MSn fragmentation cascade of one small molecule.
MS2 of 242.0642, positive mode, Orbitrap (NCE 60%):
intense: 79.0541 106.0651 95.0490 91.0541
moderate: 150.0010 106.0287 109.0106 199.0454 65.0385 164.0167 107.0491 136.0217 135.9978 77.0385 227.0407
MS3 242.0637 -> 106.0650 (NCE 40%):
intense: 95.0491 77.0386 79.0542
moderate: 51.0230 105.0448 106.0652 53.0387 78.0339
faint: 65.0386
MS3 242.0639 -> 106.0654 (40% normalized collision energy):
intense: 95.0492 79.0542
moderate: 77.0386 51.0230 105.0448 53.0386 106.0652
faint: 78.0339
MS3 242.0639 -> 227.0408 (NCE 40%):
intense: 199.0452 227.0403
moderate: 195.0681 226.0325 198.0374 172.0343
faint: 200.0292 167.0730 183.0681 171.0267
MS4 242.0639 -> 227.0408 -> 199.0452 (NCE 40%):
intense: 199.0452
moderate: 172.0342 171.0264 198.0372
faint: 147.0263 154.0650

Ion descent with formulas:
C14H12NOS+ -(CH3)-> C13H9NOS+ -(CO)-> C12H9NS+
1. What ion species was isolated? [M+H]+
2. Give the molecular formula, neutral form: C14H11NOS
3. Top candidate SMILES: Cc1ccc(-n2sc3ccccc3c2=O)cc1
4. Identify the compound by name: PBIT
